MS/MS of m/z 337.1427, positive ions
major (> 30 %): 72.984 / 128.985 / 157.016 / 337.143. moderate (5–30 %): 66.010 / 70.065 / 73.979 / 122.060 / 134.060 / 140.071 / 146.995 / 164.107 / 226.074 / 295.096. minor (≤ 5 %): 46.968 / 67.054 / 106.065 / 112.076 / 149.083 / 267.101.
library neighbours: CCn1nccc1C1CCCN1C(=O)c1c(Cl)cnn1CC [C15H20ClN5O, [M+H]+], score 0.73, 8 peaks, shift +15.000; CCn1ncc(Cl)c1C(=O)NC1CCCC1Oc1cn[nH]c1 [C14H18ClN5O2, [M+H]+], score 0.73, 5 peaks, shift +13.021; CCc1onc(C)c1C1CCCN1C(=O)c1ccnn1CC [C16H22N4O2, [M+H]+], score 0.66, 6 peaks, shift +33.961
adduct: [M+H]+
formula: C16H21ClN4O2
fragments: 295.096 C13H16ClN4O2+, 226.074 C10H13ClN3O+, 164.107 C10H14NO+, 157.016 C6H6ClN2O+, 134.060 C8H8NO+, 128.985 C4H2ClN2O+, 122.060 C7H8NO+, 70.065 C4H8N+
smiles: CCn1ncc(Cl)c1C(=O)N1CCCC1c1cc(C(C)C)no1
name: 5-[1-(4-CHLORO-1-ETHYL-1H-PYRAZOLE-5-CARBONYL)PYRROLIDIN-2-YL]-3-(PROPAN-2-YL)-1,2-OXAZOLE
instrument: Orbitrap ID-X, MSn scans merged into one pseudo-MS2
collision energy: stepped or merged NCE 20/30/40/60
